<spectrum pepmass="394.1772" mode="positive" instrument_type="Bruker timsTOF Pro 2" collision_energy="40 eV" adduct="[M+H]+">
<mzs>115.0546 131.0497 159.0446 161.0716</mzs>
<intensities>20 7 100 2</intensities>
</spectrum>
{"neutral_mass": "393.1689", "formula": "C22H23N3O4", "precursor_ion": "C22H24N3O4+", "fragments": "159.0446 C10H7O2+; 131.0497 C9H7O+; 115.0546 C9H7+", "smiles": "CCN(CCC(=O)Nc1ccc(C(N)=O)cc1)C(=O)C1=Cc2ccccc2OC1"}
